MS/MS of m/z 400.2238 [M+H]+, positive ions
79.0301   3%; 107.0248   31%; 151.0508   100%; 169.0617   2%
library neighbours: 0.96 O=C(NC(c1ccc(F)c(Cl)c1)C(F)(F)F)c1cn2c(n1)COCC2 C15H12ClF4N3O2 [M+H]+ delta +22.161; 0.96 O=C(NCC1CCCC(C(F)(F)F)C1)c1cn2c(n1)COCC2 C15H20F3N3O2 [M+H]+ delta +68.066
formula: C22H29N3O4
fragments: 151.0508 C7H7N2O2+, 107.0248 C5H3N2O+
smiles: n1c(C(=O)N2CCCCC2CCc2ccc(OC)c(OC)c2)cn2c1COCC2
instrument: Bruker timsTOF Pro 2
collision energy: 60 eV
ccs: 188.0
